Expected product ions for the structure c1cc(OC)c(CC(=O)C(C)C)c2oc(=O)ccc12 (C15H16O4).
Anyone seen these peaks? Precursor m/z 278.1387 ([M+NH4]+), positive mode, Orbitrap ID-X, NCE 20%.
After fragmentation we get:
177.0548:3|189.0545:97|243.1015:47|261.1121:100
